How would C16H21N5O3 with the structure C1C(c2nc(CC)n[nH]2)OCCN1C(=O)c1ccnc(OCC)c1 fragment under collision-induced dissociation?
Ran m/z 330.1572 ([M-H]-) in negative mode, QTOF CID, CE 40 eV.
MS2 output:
mass/charge|height
93.023|0.29
94.031|0.04
110.073|0.12
122.062|1.00
138.068|0.12
163.098|0.02
166.051|0.18
Ion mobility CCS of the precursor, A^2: 178.2
